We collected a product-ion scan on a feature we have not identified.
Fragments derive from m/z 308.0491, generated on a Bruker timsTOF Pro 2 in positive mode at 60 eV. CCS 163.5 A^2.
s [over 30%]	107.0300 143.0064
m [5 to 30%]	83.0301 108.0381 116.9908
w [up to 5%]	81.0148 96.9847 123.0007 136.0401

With [M+H]+ as the ion type, we get M = 308.0491 - 1.0073 = 307.0418.
Taking C15H11ClFNO3 from the 69 candidates at 10 ppm (+2.2 ppm error, RDBE 10).
Can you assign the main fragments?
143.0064 C7H5ClF+, loss of C8H7NO3
108.0381 C7H5F+, loss of C8H7ClNO3
107.0300 C7H4F+, loss of C8H8ClNO3
Product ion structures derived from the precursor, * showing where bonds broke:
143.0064 *Cc1cccc(F)c1Cl
108.0381 *Cc1cccc(F)c1*
107.0300 *Cc1cccc(F)c1*
Formula C15H11ClFNO3 - structure O=C1COc2cccc(OCc3cccc(F)c3Cl)c2N1.
